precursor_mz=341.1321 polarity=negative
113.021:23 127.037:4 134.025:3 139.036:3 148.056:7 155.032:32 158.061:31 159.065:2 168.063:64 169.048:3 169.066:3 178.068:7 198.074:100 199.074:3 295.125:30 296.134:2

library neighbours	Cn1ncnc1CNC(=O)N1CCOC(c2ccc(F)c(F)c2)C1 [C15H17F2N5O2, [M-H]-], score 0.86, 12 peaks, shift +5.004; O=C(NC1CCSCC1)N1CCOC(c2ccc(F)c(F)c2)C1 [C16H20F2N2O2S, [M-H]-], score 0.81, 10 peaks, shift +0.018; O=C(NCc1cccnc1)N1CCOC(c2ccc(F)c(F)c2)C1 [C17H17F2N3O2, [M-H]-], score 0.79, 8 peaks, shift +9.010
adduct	[M+HCOO]-
candidate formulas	C16H22FO2P (-0.8 ppm), C15H18F2N2O2 (+0.9 ppm), C17H22ClFO (-1.4 ppm), C20H21Cl (+2.4 ppm); 27 CHNOPSFCl formulas within 10 ppm
formula	C15H18F2N2O2
fragments	295.125 C15H17F2N2O2-, 198.074 C10H10F2NO-, 178.068 C10H9FNO-, 168.063 C9H8F2N-, 158.061 C10H8NO-, 155.032 C8H5F2O-, 148.056 C9H7FN-, 113.021 C6H3F2-
smiles	CC1CC1NC(=O)N1CCOC(c2ccc(F)c(F)c2)C1
instrument	Bruker timsTOF Pro 2
collision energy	stepped 20/40/60 eV
ccs	178.5
